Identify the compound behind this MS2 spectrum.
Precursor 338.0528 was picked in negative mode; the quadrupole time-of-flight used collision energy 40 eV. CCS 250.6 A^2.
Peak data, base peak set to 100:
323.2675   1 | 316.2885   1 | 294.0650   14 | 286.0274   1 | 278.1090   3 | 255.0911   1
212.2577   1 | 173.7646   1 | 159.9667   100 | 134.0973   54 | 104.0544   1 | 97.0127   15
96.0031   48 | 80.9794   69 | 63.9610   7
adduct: [M-H]-
neutral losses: CO2 (carbon dioxide) to 294.0650
formula: C15H17NO4S2
rdbe: 8
groups: carboxylic acid; aniline nitrogen; sulfonamide; benzene ring; thiophene
name: 5-[(2,3-dimethylphenyl)(methyl)sulfamoyl]-3-methylthiophene-2-carboxylic acid
smiles: Cc1cc(S(=O)(=O)N(C)c2cccc(C)c2C)sc1C(=O)O
